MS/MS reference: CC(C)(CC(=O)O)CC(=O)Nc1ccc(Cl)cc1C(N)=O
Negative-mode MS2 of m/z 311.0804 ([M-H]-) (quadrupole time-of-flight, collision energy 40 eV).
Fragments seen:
97.0651  27 C6H9O-; 126.0119  14 C6H5ClN-; 151.0068  92 C7H4ClN2-; 169.0171  49 C7H6ClN2O-; 192.0089  29; 193.0168  100 C9H6ClN2O-; 224.0848  8 C12H15ClNO-; 233.0482  21 C12H10ClN2O-; 249.0797  87 C13H14ClN2O-; 275.0592  2 C14H12ClN2O2-
CCS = 169.2
